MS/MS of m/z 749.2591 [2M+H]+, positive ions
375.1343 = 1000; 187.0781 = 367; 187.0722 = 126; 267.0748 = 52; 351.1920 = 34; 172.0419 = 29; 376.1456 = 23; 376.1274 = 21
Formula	C22H18N2O4
Precursor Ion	C44H37N4O8+
Fragments	375.1343 C22H19N2O4+; 267.0748 C15H11N2O3+
Smiles	COc1ccc(C(NC(=O)c2cc(O)nc3ccccc23)c2ccco2)cc1
Instrument	Bruker timsTOF Pro 2
Collision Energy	40 eV
Ccs	257.8
